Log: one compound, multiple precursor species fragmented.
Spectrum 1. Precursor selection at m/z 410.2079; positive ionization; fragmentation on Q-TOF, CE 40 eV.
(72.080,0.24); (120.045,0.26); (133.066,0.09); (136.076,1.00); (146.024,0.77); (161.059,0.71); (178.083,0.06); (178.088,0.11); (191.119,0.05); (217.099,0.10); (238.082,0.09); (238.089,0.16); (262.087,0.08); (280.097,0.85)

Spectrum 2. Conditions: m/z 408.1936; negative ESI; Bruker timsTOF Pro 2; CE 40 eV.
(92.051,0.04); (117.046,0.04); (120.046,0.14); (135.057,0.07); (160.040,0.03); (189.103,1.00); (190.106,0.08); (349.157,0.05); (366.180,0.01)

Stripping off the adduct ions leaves 409.2006 from 410.2079 as [M+H]+; 409.2009 from 408.1936 as [M-H]-.
Question: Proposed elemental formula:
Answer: C23H27N3O4
Question: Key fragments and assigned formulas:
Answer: from the [M+H]+ precursor, 280.097 C17H14NO3+; 161.059 C10H9O2+; 146.024 C8H4NO2+; 136.076 C8H10NO+; 120.045 C7H6NO+
Question: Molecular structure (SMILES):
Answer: COc1ccc(C(CC(=O)Nc2ccccc2C(=O)N2CCCC2)NC(C)=O)cc1
